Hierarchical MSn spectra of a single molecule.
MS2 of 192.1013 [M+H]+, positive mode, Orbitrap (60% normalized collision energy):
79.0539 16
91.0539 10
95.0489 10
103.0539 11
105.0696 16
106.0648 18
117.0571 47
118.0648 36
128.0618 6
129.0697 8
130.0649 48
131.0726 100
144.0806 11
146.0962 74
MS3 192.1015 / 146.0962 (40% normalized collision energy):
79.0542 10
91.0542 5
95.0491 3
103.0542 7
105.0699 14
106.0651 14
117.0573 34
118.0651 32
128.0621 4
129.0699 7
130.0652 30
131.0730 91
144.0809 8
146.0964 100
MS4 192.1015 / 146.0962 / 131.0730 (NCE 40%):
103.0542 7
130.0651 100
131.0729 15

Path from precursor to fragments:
C11H14NO2+, minus CH2O2 gives C10H12N+, minus CH3 gives C9H9N+
Elemental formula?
C11H13NO2
Resolved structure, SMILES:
CC1CC(C(=O)O)c2ccccc2N1
